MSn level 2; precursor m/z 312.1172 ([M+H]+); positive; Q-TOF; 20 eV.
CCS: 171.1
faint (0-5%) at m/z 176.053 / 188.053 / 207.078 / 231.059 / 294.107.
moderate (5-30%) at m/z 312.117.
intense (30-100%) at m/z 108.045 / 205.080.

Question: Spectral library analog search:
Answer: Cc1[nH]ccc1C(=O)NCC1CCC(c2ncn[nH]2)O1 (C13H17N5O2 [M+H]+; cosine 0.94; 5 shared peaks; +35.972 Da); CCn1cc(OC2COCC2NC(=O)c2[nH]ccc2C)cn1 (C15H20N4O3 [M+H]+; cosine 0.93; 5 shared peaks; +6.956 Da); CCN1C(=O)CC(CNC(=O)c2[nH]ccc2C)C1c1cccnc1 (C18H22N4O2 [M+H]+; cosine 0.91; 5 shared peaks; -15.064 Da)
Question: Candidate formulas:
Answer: C14H18FN3O2S (-1.5 ppm), C17H17N3OS (+2.2 ppm), C11H22ClN3O3S (+9.3 ppm); 41 CHNOPSFCl formulas within 10 ppm
Question: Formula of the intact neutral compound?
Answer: C17H17N3OS
Question: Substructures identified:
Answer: amide; benzene ring; thiazole
Question: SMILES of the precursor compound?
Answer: Cc1[nH]ccc1C(=O)NCCc1csc(-c2ccccc2)n1
